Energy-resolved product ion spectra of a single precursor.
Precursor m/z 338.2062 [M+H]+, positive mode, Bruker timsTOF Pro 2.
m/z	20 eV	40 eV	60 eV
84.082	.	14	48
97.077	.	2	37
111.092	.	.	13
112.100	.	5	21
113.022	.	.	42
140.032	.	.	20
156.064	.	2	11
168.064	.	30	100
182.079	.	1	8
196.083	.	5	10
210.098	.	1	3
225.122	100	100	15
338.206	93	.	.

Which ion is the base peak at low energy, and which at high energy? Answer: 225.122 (C9H16F3N2O+) and 168.064 (C6H9F3NO+), respectively.
Interpreted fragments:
225.122 C9H16F3N2O+; 168.064 C6H9F3NO+; 156.064 C5H9F3NO+; 140.032 C4H5F3NO+; 113.022 C3H4F3O+; 112.100 C6H12N2+; 111.092 C6H11N2+; 97.077 C5H9N2+
Deduce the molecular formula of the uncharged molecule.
C15H26F3N3O2
Annotation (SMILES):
CC(C(=O)N1CCCCC1)N1CCN(CC(O)C(F)(F)F)CC1
